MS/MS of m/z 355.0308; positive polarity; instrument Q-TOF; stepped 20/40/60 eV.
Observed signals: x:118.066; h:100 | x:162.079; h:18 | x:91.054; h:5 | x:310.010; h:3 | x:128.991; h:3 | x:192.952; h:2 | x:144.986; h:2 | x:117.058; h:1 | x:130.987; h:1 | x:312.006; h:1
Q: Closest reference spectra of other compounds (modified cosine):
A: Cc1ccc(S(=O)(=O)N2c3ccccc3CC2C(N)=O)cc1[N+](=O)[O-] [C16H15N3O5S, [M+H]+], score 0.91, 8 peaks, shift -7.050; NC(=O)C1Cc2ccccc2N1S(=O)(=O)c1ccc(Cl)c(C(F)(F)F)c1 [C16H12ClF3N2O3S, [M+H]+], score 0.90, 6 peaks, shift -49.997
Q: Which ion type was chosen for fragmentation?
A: [M+H]+
Q: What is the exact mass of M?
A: 354.0241
Q: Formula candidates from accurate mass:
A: C12H10ClF3N2O5 (+1.4 ppm), C15H12ClFN2O3S (-1.7 ppm), C14H9F2N2O5P (+5.1 ppm); 156 CHNOPSFCl formulas within 10 ppm
Q: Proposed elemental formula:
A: C15H12ClFN2O3S
Q: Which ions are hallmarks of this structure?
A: 91.054 = benzyl/tropylium
Q: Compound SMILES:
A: NC(=O)C1Cc2ccccc2N1S(=O)(=O)c1ccc(F)cc1Cl
